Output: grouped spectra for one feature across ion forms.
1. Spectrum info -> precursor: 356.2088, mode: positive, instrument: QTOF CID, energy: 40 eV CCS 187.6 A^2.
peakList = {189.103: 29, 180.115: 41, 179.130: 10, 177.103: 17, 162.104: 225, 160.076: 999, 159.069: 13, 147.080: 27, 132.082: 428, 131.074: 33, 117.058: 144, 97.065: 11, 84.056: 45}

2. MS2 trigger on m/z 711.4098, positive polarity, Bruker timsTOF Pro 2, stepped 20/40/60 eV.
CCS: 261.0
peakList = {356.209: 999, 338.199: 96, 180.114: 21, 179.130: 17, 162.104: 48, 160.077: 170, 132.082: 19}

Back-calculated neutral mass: 355.2015 from 356.2088 as [M+H]+; 355.2013 from 711.4098 as [2M+H]+.
{"formula": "C19H25N5O2", "fragments": "from the [2M+H]+ precursor, 356.209 C19H26N5O2+, 338.199 C19H24N5O+, 162.104 C9H12N3+, 160.077 C10H10NO+", "smiles": "Cc1ccc(C(=O)NCC2CC(c3nncn3C)CC2O)c(C2CC2)n1"}
